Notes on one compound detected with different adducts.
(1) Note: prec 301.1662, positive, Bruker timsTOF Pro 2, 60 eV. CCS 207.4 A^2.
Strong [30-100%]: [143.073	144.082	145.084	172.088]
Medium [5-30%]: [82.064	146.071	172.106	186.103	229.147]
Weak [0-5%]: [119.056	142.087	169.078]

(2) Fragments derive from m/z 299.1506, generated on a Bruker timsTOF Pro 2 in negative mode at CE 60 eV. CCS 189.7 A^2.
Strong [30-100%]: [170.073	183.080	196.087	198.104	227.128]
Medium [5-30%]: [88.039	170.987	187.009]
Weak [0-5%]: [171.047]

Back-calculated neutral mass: 300.1589 from 301.1662 as [M+H]+; 300.1579 from 299.1506 as [M-H]-.
- Which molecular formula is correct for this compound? C16H20N4O2
- Top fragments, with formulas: from the [M-H]- precursor, 227.128 C13H15N4-, 198.104 C12H12N3-, 196.087 C12H10N3-, 170.073 C10H8N3-, 88.039 C3H6NO2-
- In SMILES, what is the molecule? COCC(=O)N1CCC(c2cc(-c3ccncc3)[nH]n2)CC1
